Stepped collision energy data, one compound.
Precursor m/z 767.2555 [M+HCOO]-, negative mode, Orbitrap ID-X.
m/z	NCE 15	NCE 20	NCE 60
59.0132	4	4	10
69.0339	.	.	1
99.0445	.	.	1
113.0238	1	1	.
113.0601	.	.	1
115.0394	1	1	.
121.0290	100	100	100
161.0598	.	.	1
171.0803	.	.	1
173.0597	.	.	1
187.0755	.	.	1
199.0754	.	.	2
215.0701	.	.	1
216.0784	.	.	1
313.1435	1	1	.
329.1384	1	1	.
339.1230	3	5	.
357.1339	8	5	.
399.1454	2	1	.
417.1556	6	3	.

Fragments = 121.0290 C7H5O2-
Formula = C38H42O14
Class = Organic acids and derivatives / Carboxylic acids and derivatives
Smiles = C=C1C(OC(=O)c2ccccc2)C(O)C(=O)C(C)(C)C2OC2C(C)C(=O)C2(OC(C)=O)C(C1OC(=O)c1ccccc1)C(OC(C)=O)C(C)(O)C2O
Name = Kansuinine B
Main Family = Euphorbiaceae
